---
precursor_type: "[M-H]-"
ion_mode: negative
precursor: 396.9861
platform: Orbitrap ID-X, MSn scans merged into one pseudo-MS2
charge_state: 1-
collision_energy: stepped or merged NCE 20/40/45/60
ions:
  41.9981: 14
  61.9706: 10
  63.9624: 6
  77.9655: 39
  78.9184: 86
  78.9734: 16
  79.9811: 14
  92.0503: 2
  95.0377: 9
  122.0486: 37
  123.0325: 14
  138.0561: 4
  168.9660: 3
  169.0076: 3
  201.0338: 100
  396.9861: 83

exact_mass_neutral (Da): 397.9936. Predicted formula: C15H15BrN2O4S. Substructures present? amide; methoxy; sulfonamide; benzene ring; pyridine; aryl bromide. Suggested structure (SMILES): O=C(Cc1ccc(Br)cc1)NS(=O)(=O)c1cc(C)cnc1OC.
